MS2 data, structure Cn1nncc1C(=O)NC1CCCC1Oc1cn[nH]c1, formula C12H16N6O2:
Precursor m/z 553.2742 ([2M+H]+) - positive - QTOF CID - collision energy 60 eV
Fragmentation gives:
s (over 30%)	277.140 [C12H17N6O2+] 193.109 [C9H13N4O+] 110.095 110.069 110.035 [C4H4N3O+] 96.081 [C6H10N+] 82.065 [C5H8N+] 79.054
